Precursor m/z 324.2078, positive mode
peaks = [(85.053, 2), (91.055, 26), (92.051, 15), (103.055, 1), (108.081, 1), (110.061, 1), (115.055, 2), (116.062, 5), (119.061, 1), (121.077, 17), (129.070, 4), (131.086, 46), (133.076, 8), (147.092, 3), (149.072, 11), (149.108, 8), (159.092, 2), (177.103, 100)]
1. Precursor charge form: [M+H]+
2. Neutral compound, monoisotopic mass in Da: 323.1998
3. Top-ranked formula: C20H25N3O
4. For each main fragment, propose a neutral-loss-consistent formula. 177.103 C10H13N2O+, 149.108 C9H13N2+, 149.072 C8H9N2O+, 133.076 C8H9N2+, 131.086 C10H11+, 121.077 C7H9N2+, 92.051 C6H6N+, 91.055 C7H7+
5. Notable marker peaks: 91.055 = benzyl/tropylium
6. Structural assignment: c1ccc(C(NCc2cccnc2N2CCOCC2)C2CC2)cc1
7. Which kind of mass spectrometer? Bruker timsTOF Pro 2
8. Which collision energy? stepped 20/40/60 eV
9. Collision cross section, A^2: 175.3
